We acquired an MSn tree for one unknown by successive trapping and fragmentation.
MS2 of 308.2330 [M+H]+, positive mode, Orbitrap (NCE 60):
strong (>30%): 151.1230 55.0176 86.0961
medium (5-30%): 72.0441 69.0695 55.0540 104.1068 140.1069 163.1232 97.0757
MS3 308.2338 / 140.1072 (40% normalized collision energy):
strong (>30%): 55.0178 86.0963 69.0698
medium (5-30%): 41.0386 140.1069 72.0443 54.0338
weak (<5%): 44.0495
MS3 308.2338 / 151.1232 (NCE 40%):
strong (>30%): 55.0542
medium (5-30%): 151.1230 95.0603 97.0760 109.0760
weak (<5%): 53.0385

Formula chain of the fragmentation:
C17H30N3O2+, minus C9H16N2O gives C8H14NO+
C17H30N3O2+, minus C8H15NO2 gives C9H15N2+
{"formula": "C17H29N3O2", "smiles": "C=C(C)Cc1c(C)nn(CCC(=O)NC(CO)C(C)C)c1C"}
